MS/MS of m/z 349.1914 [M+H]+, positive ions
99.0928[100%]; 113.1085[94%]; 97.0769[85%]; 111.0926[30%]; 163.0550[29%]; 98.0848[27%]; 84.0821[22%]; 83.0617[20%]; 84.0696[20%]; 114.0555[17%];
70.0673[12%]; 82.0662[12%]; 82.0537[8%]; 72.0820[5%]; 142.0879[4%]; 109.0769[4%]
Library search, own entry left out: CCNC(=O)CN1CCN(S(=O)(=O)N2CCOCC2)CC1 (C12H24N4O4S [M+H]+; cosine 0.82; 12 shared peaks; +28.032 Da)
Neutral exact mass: 348.1831
Formula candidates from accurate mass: C15H29F4O2P (0.0 ppm), C14H28N4O4S (+2.9 ppm), C11H27ClF2N6O2 (-3.1 ppm), C17H25ClN6 (+3.4 ppm); 41 CHNOPSFCl formulas within 10 ppm
Provide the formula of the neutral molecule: C14H28N4O4S
Give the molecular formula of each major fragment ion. 113.1085 C6H13N2+, 111.0926 C6H11N2+, 99.0928 C5H11N2+, 98.0848 C5H10N2+, 97.0769 C5H9N2+, 84.0821 C5H10N+, 84.0696 C4H8N2+, 83.0617 C4H7N2+
Best-matching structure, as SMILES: S(=O)(=O)(N1CCN(C)CC1)N1CCN(C(C)C(=O)OCC)CC1
MS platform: Bruker timsTOF Pro 2
Energy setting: 60 eV
CCS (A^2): 182.6
